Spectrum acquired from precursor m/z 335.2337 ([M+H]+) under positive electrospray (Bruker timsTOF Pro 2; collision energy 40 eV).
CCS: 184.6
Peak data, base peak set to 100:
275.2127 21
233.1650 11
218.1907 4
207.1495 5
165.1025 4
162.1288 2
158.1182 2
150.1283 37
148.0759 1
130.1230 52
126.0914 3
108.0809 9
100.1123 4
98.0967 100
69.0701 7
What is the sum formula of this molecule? C19H30N2O3. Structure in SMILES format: COC(=O)C(NCC(=O)Nc1c(C)cccc1C(C)C)C(C)(C)C. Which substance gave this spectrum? methyl 3,3-dimethyl-2-[({[2-methyl-6-(propan-2-yl)phenyl]carbamoyl}methyl)amino]butanoate.
